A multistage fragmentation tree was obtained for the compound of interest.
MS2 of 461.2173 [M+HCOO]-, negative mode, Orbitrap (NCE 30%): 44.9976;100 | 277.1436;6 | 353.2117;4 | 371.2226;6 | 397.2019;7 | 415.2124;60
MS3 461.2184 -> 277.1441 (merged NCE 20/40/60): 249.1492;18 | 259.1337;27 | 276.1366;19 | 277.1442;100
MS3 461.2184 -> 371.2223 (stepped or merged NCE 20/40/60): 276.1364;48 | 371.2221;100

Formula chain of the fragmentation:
C25H33O8- -(C9H12O4)-> C16H21O4-
C25H33O8- -(C2H2O4)-> C23H31O4-
Question: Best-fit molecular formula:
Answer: C24H32O6
Question: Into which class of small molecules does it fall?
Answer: Lipids and lipid-like molecules / Steroids and steroid derivatives
Question: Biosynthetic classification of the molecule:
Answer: Terpenoids; Steroids; Bufadienolides
Question: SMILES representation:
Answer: CC12CCC(O)CC1CCC1C2C(=O)C(O)C2(C)C(c3ccc(=O)oc3)CCC12O
Question: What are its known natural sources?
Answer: Bufo gargarizans, Bufo bufo
